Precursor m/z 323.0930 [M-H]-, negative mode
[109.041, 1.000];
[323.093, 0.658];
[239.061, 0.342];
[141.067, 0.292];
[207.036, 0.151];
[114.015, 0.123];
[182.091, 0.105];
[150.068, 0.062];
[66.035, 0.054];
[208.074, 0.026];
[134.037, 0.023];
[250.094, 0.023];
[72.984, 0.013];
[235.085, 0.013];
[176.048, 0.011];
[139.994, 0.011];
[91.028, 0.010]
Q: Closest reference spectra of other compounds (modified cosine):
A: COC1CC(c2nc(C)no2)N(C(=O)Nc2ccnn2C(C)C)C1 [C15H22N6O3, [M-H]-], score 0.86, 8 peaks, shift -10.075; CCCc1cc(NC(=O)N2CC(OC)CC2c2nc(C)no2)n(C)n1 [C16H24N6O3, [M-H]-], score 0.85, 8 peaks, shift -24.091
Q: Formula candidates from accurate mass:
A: C12H16N6O3S (-0.6 ppm), C10H18FN4O5P (+1.2 ppm), C13H9FN10 (+2.2 ppm), C14H16F4O4 (+5.6 ppm), C12H21FN2O3S2 (+7.8 ppm); 74 CHNOPSFCl formulas within 10 ppm
Q: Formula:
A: C12H16N6O3S
Q: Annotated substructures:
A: methoxy, urea, pyrrolidine
Q: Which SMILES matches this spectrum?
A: COC1CC(c2nc(C)no2)N(C(=O)Nc2nnc(C)s2)C1
Q: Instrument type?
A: Bruker timsTOF Pro 2
Q: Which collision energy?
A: stepped 20/40/60 eV
Q: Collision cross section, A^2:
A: 181.3
